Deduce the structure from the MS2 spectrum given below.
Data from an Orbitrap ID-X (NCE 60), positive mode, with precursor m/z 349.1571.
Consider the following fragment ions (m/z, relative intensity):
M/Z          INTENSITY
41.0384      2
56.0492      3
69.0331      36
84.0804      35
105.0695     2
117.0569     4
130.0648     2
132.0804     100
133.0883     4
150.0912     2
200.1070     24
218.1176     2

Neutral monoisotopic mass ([M+H]+): 349.1571 - 1.0073 = 348.1498 Da
Accurate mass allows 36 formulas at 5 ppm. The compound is C18H24N2O3S (-2.7 ppm, 8 rings plus double bonds).
Explaining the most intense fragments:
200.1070 C13H14NO+, loss of C5H11NO2S
133.0883 C9H11N+, loss of C9H14NO3S
132.0804 C9H10N+, loss of C9H15NO3S
84.0804 C5H10N+, loss of C13H15NO3S; tetrahydropyridinium (piperidine type)
69.0331 C4H5O+, loss of C14H20N2O2S
56.0492 C3H6N+, loss of C15H19NO3S
Cleaved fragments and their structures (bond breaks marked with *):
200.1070 *c1cc2c(cc1C)CCN2C(=O)C1CC1
133.0883 *c1cc2c(cc1C)CCN2*
132.0804 *c1cc2c(cc1C)CCN2*
84.0804 *N1CCCCC1
So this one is 1-CYCLOPROPANECARBONYL-5-METHYL-6-(PIPERIDINE-1-SULFONYL)-2,3-DIHYDRO-1H-INDOLE, C18H24N2O3S, with SMILES Cc1cc2c(cc1S(=O)(=O)N1CCCCC1)N(C(=O)C1CC1)CC2.
